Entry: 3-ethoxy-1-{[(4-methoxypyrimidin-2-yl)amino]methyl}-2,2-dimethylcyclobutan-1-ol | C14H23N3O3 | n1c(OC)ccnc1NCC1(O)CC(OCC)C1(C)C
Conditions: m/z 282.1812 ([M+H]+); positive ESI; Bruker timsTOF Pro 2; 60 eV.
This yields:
- large [over 30%]: 109.0404 [C5H5N2O+], 95.0610
- medium [5 to 30%]: 77.0388 [C6H5+], 148.0511 [C7H6N3O+], 91.0547 [C7H7+], 81.0448 [C4H5N2+], 82.0289, 94.0407 [C4H4N3+], 202.0978 [C11H12N3O+], 70.0288 [C3H4NO+], 164.0827 [C8H10N3O+], 107.0613, 108.0451, 133.0770, 126.0670 [C5H8N3O+]
CCS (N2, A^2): 166.5
